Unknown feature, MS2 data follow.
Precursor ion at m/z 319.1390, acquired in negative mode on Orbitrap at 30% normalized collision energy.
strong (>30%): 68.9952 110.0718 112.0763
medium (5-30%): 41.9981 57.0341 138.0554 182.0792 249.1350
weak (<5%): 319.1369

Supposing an [M-H]- ion, M works out to 319.1390 + 1.0073 = 320.1463 Da.
How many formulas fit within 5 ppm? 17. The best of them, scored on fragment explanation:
C13H19F3N4O2 +0.8 ppm, 100%
C11H16N10O2 +1.6 ppm, 83%
C11H24N6OS2 +3.0 ppm, 83%
Alternative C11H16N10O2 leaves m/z 68.9952 unexplained; C13H19F3N4O2 annotates it as CF3-.
Given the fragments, C13H19F3N4O2 is the most plausible formula (+0.8 ppm; RDBE 5).
Explaining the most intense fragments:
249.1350 C12H17N4O2-, loss of CHF3
112.0763 C6H10NO-, loss of C7H8F3N3O
110.0718 C5H8N3-, loss of C8H10F3NO2
68.9952 CF3-, loss of C12H18N4O2
57.0341 C3H5O-, loss of C10H13F3N4O
Our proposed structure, Cc1cc(NC(=O)N2CCCC(O)(C(F)(F)F)CC2)n(C)n1, matches the formula C13H19F3N4O2.
